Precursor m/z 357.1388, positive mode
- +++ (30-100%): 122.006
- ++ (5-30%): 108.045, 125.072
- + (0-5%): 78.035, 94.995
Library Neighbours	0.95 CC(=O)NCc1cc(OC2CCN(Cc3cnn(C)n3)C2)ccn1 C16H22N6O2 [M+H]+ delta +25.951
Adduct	[M+H]+
Neutral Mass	356.1307
Formula	C18H20N4O2S
Fragments	125.072 C6H9N2O+; 122.006 C6H4NS+; 108.045 C6H6NO+; 94.995 C5H3S+; 78.035 C5H4N+
Groups	amide, tertiary amine, nitrile, pyridine, pyrrolidine, thiophene
Name	N-{[4-({1-[(4-cyanothiophen-2-yl)methyl]pyrrolidin-3-yl}oxy)pyridin-2-yl]methyl}acetamide
Smiles	CC(=O)NCc1cc(OC2CCN(Cc3cc(C#N)cs3)C2)ccn1
Instrument	Bruker timsTOF Pro 2
Collision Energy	60 eV
Ccs	176.6
